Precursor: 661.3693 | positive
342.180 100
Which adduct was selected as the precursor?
[2M+Na]+
Q: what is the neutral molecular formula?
C17H25N3O3
Instrument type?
Bruker timsTOF Pro 2
Collision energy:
stepped 20/40/60 eV
Collision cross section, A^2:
249.9
